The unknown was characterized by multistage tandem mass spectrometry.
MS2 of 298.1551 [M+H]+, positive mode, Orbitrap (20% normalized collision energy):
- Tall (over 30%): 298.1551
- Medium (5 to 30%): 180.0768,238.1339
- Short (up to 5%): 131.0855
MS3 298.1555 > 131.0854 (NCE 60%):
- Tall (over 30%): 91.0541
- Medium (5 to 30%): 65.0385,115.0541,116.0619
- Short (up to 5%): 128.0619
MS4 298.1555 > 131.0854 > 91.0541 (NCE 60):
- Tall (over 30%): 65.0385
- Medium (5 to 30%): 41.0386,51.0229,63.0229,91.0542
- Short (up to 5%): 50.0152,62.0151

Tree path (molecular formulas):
C17H20N3O2+ -(C7H9N3O2)-> C10H11+ -(C3H4)-> C7H7+
formula	C17H19N3O2
smiles	COC(=O)c1cc(C)nc(N2CCC(c3ccccc3)C2)n1
